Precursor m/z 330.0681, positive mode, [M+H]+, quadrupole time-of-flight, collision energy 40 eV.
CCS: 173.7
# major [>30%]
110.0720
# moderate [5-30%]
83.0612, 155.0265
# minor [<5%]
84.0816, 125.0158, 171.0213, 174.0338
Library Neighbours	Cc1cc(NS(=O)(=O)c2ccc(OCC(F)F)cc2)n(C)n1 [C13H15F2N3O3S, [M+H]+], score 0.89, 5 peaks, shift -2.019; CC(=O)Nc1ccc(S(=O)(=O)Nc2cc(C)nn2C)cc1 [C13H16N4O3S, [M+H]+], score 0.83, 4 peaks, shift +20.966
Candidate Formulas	C13H16ClN3O3S (+2.2 ppm), C11H15N5O3S2 (-2.5 ppm), C14H9ClFN7 (+4.9 ppm), C7H16F4N3O3PS (+6.7 ppm); 86 CHNOPSFCl formulas within 10 ppm
Formula	C13H16ClN3O3S
Fragments	155.0265 C8H8ClO+, 110.0720 C5H8N3+, 83.0612 C4H7N2+
Rdbe	7
Smiles	COc1cc(C)c(S(=O)(=O)Nc2cc(C)nn2C)cc1Cl
